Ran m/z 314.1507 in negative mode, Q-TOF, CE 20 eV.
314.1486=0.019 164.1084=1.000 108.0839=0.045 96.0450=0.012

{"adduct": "[M-H]-", "formula": "C17H21N3O3", "precursor_ion": "C17H20N3O3-", "fragments": "164.1084 C10H14NO-; 108.0839 C7H10N-", "smiles": "COc1ccc(NC(=O)N(Cc2ccco2)C2CCCC2)cn1"}
